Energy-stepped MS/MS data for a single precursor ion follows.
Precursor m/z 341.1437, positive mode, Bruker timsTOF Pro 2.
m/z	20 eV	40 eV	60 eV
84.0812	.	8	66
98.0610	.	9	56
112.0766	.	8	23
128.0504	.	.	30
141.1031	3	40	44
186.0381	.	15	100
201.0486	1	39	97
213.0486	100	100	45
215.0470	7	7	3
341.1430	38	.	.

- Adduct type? [M+H]+
- Main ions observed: 213.0486 C12H9N2S+; 201.0486 C11H9N2S+; 141.1031 C7H13N2O+; 112.0766 C6H10NO+; 98.0610 C5H8NO+; 84.0812 C5H10N+
- Formula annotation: C18H20N4OS
- SMILES: NC(=O)C1CCCN(Cc2c(-c3ccccc3)nc3sccn23)C1
